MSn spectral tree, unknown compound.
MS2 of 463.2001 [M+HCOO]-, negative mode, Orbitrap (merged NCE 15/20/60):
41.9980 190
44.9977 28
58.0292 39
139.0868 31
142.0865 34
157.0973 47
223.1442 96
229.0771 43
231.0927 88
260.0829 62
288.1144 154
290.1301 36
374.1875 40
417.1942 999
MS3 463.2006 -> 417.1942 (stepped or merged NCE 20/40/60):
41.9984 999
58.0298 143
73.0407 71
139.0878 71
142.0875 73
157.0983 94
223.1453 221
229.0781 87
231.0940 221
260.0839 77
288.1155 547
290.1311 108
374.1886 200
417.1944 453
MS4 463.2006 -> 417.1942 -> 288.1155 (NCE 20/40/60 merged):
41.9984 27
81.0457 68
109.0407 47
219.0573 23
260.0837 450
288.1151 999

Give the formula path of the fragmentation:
C22H28FN4O6- -(CH2O2)-> C21H26FN4O4- -(C6H11NO2)-> C15H15FN3O2-
1. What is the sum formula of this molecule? C21H27FN4O4
2. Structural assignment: O=C(CN1CCC2(CC1)NC(=O)N(Cc1ccc(F)cc1)C2=O)NCC1CCCO1
